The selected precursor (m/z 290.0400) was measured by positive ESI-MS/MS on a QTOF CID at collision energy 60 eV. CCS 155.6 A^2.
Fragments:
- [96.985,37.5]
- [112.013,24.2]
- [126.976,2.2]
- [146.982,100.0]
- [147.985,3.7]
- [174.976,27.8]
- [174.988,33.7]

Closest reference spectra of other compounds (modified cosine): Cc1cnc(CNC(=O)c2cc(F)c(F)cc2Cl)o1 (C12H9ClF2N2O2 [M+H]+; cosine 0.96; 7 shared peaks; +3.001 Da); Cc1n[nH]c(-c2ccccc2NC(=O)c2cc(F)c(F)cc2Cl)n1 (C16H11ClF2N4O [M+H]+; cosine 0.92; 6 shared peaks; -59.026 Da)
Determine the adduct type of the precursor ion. [M+H]+
Enter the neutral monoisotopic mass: 289.0317
Q: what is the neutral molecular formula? C12H10ClF2NO3
Molecular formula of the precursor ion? C12H11ClF2NO3+
Major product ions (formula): 174.976 C7H2ClF2O+; 146.982 C6H2ClF2+; 112.013 C6H2F2+
Structure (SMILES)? O=C(O)C1CCCN1C(=O)c1cc(F)c(F)cc1Cl
